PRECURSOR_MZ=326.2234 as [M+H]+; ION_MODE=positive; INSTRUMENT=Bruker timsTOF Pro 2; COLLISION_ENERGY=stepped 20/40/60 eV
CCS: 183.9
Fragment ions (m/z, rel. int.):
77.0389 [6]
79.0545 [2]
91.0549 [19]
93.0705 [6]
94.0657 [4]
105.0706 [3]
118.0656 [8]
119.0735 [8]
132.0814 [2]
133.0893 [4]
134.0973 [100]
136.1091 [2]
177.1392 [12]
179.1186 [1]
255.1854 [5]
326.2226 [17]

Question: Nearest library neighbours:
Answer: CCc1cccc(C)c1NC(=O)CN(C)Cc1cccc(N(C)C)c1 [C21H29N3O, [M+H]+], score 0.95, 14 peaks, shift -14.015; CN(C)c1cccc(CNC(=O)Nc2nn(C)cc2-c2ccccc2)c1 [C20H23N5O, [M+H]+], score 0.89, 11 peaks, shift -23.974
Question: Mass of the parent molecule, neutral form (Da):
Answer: 325.2154
Question: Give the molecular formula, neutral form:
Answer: C20H27N3O
Question: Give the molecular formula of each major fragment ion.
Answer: 177.1392 C11H17N2+; 134.0973 C9H12N+; 91.0549 C7H7+
Question: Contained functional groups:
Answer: amide; tertiary amine; aniline nitrogen; benzene ring
Question: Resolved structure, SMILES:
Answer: Cc1ccc(NC(=O)CN(C)Cc2cccc(N(C)C)c2)c(C)c1
